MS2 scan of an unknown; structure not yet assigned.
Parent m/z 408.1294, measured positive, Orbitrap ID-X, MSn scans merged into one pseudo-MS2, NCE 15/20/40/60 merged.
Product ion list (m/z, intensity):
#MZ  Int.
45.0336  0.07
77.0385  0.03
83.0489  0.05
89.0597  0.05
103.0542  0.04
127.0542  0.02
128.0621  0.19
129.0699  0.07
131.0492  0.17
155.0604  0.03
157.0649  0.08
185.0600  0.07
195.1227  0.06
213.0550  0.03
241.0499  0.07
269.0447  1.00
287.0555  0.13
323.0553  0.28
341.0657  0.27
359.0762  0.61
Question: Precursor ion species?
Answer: [M+NH4]+
Question: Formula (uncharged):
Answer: C19H18O9
Question: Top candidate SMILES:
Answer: COCc1c(O)c(C(=O)O)c(C)c2c1OC(=O)c1c(C)cc(O)c(CO)c1O2
